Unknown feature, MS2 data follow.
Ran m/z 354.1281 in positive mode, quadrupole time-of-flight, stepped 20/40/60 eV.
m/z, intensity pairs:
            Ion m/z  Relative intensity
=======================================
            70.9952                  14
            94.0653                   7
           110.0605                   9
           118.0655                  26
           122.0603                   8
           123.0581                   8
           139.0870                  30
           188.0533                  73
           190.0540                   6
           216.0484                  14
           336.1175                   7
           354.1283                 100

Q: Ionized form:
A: [M+H]+
Q: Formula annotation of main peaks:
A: 216.0484 C12H10NOS+; 188.0533 C11H10NS+; 139.0870 C7H11N2O+; 122.0603 C7H8NO+; 110.0605 C6H8NO+
Q: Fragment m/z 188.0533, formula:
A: C11H10NS+
Q: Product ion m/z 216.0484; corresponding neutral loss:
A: C7H10N2O
Q: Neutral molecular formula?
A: C19H19N3O2S
Q: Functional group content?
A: amide; methoxy; benzene ring; pyridine; thiazole
Q: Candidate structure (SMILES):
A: n1c(CC(=O)NCc2ccnc(OC)c2)csc1-c1ccc(C)cc1
